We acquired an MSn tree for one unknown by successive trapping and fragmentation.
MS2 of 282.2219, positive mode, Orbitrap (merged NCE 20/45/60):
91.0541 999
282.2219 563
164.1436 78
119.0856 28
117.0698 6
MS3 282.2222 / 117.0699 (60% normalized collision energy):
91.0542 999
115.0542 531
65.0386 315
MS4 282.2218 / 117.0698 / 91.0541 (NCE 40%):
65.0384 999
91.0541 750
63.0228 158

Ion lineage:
C20H28N+, minus C11H19N gives C9H9+, minus C2H2 gives C7H7+
1. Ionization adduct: [M+H]+
2. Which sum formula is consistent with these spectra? C20H27N
3. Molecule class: Phenylpropylamines
4. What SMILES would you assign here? CCN(CCCc1ccccc1)CCCc1ccccc1
5. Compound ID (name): Alverine
